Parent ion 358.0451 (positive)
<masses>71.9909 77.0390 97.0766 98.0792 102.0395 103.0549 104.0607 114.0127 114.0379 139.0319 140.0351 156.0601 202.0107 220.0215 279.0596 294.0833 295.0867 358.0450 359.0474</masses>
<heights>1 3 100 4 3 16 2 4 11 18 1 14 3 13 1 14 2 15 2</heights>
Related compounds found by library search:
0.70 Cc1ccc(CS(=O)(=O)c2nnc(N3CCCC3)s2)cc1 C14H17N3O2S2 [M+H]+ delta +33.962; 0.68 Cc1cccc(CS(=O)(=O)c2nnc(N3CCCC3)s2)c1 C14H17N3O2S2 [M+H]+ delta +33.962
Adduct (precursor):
[M+H]+
Exact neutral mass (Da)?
357.0372
Which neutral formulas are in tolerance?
C14H7F4N3O4 (+1.6 ppm), C14H16ClN3O2S2 (+1.6 ppm), C13H5F2N9S (+6.0 ppm); 138 CHNOPSFCl formulas within 10 ppm
Formula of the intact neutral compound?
C14H16ClN3O2S2
What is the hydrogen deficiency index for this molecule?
8
Exam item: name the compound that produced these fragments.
2-[1-(3-chlorophenyl)ethanesulfonyl]-5-(pyrrolidin-1-yl)-1,3,4-thiadiazole
Give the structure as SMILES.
CC(c1cccc(Cl)c1)S(=O)(=O)c1nnc(N2CCCC2)s1
Instrument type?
Bruker timsTOF Pro 2
Which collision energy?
stepped 20/40/60 eV
Collision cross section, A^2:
173.7
